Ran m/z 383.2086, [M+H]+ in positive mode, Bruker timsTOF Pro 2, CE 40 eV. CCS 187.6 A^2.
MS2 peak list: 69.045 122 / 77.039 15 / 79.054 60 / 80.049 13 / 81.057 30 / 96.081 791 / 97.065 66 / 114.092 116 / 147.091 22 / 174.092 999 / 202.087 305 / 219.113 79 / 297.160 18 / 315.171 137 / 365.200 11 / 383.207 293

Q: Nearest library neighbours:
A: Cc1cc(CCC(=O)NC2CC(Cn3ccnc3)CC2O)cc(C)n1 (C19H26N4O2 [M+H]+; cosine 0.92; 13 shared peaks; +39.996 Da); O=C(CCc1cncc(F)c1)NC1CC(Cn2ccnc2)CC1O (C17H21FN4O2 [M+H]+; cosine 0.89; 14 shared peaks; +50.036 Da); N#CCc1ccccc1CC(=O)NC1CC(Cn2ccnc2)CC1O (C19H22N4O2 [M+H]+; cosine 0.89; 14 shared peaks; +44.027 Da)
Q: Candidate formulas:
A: C21H26N4O3 (+2.2 ppm), C13H31ClN8OS (-4.4 ppm), C16H26F4N4O2 (+5.6 ppm), C18H32F2O4S (+6.2 ppm); 62 CHNOPSFCl formulas within 10 ppm
Q: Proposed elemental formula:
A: C21H26N4O3
Q: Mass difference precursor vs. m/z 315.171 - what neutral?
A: C3H4N2
Q: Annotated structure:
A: O=C(Cc1ccc(N2CCCC2=O)cc1)NC1CC(Cn2ccnc2)CC1O
